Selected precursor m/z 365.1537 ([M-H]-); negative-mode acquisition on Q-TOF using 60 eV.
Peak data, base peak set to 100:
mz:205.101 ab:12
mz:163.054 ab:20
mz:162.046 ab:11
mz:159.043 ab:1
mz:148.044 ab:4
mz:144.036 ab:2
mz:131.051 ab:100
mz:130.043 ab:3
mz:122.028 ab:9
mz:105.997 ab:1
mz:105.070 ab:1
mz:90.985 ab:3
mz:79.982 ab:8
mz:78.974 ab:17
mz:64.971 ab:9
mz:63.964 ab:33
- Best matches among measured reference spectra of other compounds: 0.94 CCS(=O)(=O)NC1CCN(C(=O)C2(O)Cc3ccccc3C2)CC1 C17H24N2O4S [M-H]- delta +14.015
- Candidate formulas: C21H23ClN4 (-0.4 ppm), C21H22F4O (+0.8 ppm), C18H26N2O4S (-1.0 ppm); 78 CHNOPSFCl formulas within 10 ppm
- Molecular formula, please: C18H26N2O4S
- Annotated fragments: 205.101 C8H17N2O2S-, 163.054 C5H11N2O2S-, 131.051 C9H7O-, 78.974 HNO2S-, 63.964 O2S-
- What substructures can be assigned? amide, alcohol, sulfonamide, benzene ring, piperidine
- What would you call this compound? N-[1-(2-hydroxy-2,3-dihydro-1H-indene-2-carbonyl)piperidin-4-yl]propane-1-sulfonamide
- Write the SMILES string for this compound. C(CC)S(=O)(=O)NC1CCN(C(=O)C2(O)Cc3ccccc3C2)CC1
